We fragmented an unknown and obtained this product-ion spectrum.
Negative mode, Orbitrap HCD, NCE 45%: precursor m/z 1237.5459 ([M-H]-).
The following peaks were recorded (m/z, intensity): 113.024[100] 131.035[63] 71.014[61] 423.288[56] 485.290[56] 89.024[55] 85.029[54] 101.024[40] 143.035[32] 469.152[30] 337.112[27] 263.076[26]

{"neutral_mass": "1238.5568", "precursor_ion": "C57H89O29-", "formula": "C57H90O29", "rdbe": "13", "class": "Lipids and lipid-like molecules > Prenol lipids > Terpene glycosides", "np_class": "Terpenoids / Triterpenoids", "groups": "carboxylic acid; ester; alcohol; glycoside", "name": "Platyconic acid A", "smiles": "CC1OC(OC2C(OC(=O)C34CCC(C)(C)CC3C3=CCC5C6(C)CC(O)C(OC7OC(CO)C(O)C(O)C7O)C(CO)(C(=O)O)C6CCC5(C)C3(C)CC4O)OCC(O)C2O)C(O)C(O)C1OC1OCC(O)C(OC2OCC(O)(CO)C2O)C1O", "reported_from": "Platycodon grandiflorus"}
